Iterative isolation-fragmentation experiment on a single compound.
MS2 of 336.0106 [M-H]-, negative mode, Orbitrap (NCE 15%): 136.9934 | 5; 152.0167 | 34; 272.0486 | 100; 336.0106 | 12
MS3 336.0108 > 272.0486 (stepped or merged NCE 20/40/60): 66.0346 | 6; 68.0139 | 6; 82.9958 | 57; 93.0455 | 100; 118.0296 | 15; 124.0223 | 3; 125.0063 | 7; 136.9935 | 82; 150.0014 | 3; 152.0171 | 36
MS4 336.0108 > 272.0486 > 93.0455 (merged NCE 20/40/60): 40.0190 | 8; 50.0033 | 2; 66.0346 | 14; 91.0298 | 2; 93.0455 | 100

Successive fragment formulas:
C13H10N3O4S2- -(O2S)-> C13H10N3O2S- -(C8H5NO2S)-> C5H5N2-
{"formula": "C13H11N3O4S2", "smiles": "CN1C(C(=O)Nc2ccccn2)=C(O)c2sccc2S1(=O)=O", "name": "tenoxicam"}
